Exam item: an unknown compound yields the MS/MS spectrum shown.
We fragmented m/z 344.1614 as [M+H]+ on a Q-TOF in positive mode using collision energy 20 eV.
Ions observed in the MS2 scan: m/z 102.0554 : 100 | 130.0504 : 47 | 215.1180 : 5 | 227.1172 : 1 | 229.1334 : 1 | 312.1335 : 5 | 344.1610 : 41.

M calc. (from [M+H]+): 344.1614 - 1.0073 = 343.1541 Da
Considering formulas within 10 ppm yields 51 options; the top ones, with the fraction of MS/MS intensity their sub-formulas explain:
C11H21N9O2S +0.7 ppm, 100%
C16H26NO5P -2.1 ppm, 100%
C17H26ClNO4 -2.7 ppm, 100%
C18H21N3O4 +2.7 ppm, 100%
Tie-break: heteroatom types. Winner C18H21N3O4 (+2.7 ppm, RDBE 10); runner-up C11H21N9O2S needs more element kinds.
Observed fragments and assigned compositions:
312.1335 C17H18N3O3+, loss of methanol (CH4O)
215.1180 C13H15N2O+, loss of C5H7NO3
130.0504 C5H8NO3+, loss of C13H14N2O
102.0554 C4H8NO2+, loss of C14H14N2O2
Substructure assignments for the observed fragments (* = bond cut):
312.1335 *C(=O)N(C)CC(=O)Nc1cccnc1Oc1cccc(C)c1C
215.1180 *Nc1cccnc1Oc1cccc(C)c1C
130.0504 *C(=O)CN(C)C(=O)OC
102.0554 *CN(C)C(=O)OC
Record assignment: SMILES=COC(=O)N(C)CC(=O)Nc1cccnc1Oc1cccc(C)c1C; formula=C18H21N3O4
